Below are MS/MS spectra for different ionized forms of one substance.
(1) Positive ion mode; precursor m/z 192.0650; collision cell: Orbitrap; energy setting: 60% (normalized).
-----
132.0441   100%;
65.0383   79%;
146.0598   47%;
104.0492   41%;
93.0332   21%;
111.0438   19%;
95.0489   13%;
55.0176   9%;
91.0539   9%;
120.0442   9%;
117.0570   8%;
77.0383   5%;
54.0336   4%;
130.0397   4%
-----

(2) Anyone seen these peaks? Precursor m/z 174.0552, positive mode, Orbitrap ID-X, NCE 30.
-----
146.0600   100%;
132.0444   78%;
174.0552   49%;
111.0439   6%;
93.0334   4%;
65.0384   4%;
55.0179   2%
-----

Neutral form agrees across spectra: 191.0577 from 192.0650 as [M+H]+, 191.0585 from 174.0552 as [M+H-H2O]+.
1. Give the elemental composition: C10H9NO3
2. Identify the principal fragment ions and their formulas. from the [M+H-H2O]+ precursor, 146.0600 C9H8NO+; 132.0444 C8H6NO+
3. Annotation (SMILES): c1cccc2oc(CCC(=O)O)nc12
